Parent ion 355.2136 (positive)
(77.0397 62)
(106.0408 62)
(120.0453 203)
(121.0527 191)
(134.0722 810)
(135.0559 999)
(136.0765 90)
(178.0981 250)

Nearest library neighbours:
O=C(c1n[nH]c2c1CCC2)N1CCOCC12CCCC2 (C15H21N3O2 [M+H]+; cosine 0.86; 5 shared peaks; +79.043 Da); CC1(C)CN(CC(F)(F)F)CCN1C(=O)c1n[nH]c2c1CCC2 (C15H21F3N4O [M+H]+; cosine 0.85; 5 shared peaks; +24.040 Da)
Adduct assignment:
[M+H]+
Elemental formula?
C20H26N4O2
Fragment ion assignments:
178.0981 C9H12N3O+, 136.0765 C8H10NO+, 135.0559 C7H7N2O+, 134.0722 C7H8N3+, 120.0453 C7H6NO+, 106.0408 C5H4N3+, 77.0397 C6H5+
Suggested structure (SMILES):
COc1ccccc1N1CCC(C)N(C(=O)c2n[nH]c3c2CCC3)CC1
MS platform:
Bruker timsTOF Pro 2
Which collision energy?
60 eV
Collision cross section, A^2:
183.3
